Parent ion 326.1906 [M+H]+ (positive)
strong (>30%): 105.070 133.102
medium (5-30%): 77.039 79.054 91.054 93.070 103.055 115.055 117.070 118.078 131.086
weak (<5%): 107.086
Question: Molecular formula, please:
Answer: C16H27N3O2S
Question: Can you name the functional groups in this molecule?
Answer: tertiary amine, sulfonamide, benzene ring, piperidine
Question: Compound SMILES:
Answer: Cc1cc(C)c(CN2CCCC(CNS(N)(=O)=O)C2)c(C)c1
Question: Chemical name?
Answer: N-({1-[(2,4,6-trimethylphenyl)methyl]piperidin-3-yl}methyl)aminosulfonamide
Question: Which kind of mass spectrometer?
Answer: Bruker timsTOF Pro 2
Question: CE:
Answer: 60 eV
Question: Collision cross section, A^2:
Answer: 176.3
